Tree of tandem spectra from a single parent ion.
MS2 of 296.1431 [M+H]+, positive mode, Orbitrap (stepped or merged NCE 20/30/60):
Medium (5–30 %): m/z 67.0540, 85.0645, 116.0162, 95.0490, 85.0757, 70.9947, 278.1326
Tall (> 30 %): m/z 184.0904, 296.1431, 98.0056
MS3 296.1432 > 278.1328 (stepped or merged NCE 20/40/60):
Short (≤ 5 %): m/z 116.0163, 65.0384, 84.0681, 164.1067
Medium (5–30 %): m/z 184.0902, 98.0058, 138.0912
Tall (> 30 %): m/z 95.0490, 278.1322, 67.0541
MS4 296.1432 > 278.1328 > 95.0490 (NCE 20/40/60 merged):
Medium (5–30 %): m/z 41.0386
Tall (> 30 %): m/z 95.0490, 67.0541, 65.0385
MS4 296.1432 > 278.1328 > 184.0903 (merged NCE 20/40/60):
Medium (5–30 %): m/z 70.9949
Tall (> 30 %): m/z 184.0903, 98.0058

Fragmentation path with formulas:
C14H22N3O2S+ -(H2O)-> C14H20N3OS+ -(C8H13N3S)-> C6H7O+
C14H22N3O2S+ -(H2O)-> C14H20N3OS+ -(C6H6O)-> C8H14N3S+
{"formula": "C14H21N3O2S", "smiles": "O=C(N1CCN(Cc2cscn2)CC1)C1(O)CCCC1"}
